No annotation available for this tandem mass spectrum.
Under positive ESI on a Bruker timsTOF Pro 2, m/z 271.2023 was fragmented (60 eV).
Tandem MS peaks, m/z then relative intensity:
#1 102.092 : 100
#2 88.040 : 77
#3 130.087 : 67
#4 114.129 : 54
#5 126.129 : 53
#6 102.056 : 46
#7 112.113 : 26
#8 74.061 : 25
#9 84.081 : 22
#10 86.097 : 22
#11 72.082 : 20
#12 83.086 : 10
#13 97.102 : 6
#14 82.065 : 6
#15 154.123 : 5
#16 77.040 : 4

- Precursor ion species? [M+H]+
- Monoisotopic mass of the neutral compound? 270.1943
- Proposed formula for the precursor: C14H27N2O3+
- Major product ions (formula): 130.087 C6H12NO2+, 126.129 C8H16N+, 114.129 C7H16N+, 102.092 C5H12NO+, 88.040 C3H6NO2+
- State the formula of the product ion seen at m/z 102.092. C5H12NO+
- Determine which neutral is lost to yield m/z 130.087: C8H15NO
- Which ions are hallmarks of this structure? 84.081 = tetrahydropyridinium (piperidine type)
- What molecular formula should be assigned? C14H26N2O3
- Ring/double-bond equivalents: 3
- Substructure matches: carboxylic acid, amide, tertiary amine, piperidine
- What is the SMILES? CCCN(CC(=O)O)CC(=O)N1CC(C)CC(C)C1
- Title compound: 2-{[2-(3,5-dimethylpiperidin-1-yl)-2-oxoethyl](propyl)amino}acetic acid
